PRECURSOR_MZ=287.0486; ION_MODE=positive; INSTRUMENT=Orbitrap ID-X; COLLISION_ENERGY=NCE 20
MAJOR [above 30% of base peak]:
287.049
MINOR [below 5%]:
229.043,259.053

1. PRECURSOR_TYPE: [M+H]+
2. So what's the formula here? C14H10N2O3S
3. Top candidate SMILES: c1cc(-c2csc(Nc3ccc4c(c3)OCO4)n2)co1
